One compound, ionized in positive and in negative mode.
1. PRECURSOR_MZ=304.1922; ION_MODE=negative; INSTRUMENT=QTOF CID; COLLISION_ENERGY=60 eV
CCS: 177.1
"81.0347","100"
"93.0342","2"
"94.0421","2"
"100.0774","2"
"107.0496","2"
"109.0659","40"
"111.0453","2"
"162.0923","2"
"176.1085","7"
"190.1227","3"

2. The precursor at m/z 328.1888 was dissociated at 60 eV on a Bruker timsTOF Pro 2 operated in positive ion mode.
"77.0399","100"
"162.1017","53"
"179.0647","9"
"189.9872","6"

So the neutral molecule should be 305.1995 from 304.1922 as [M-H]-, 305.1996 from 328.1888 as [M+Na]+.
FORMULA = C18H27NO3
FRAGMENTS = from the [M+Na]+ precursor, 77.0399 C6H5+
SMILES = O=C(O)CC1(CC(=O)N2CCCC3(CC=CCC3)C2)CCC1
NAME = 2-[1-(2-{2-azaspiro[5.5]undec-8-en-2-yl}-2-oxoethyl)cyclobutyl]acetic acid
